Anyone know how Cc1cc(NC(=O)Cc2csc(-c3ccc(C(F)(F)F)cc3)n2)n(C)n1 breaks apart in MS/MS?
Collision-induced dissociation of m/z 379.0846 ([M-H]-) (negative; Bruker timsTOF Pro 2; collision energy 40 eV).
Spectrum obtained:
68.980 : 5; 70.995 : 100; 95.048 : 4; 96.974 : 7; 110.071 : 29; 200.999 : 3; 241.017 : 2; 242.025 : 4; 268.005 : 30; 346.104 : 3
